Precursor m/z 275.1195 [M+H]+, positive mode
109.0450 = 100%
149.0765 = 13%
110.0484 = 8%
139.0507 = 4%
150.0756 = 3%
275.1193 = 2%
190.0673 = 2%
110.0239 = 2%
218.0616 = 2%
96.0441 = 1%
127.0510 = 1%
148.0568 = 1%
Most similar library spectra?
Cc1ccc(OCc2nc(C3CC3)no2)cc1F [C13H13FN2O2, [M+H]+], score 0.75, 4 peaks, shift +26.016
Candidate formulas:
C10H18F4N2S (-1.7 ppm), C15H15FN2O2 (+1.7 ppm), C15H18N2OS (-6.4 ppm), C10H15F5N2O (+6.5 ppm); 25 CHNOPSFCl formulas within 10 ppm
Which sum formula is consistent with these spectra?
C15H15FN2O2
Annotate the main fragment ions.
149.0765 C10H10F+, 139.0507 C6H7N2O2+, 109.0450 C7H6F+
Elucidated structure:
Cc1cc(C(=O)N(Cc2ccccc2F)C2CC2)no1
Chemical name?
N-cyclopropyl-N-[(2-fluorophenyl)methyl]-5-methyl-1,2-oxazole-3-carboxamide
Instrument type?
Bruker timsTOF Pro 2
Collision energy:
20 eV
CCS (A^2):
158.1
